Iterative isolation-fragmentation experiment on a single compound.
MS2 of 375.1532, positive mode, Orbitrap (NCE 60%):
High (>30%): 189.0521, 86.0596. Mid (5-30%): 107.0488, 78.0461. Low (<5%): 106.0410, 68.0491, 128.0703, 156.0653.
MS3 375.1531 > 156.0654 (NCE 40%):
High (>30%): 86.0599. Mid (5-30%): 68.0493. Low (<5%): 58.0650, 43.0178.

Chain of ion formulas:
C17H22F3N2O4+ -(C10H12F3NO)-> C7H10NO3+
Which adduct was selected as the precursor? [M+H]+
From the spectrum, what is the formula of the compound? C17H21F3N2O4
Output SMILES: CC(=O)N1CC(O)CC1C(=O)N(C)Cc1ccc(OCC(F)(F)F)cc1
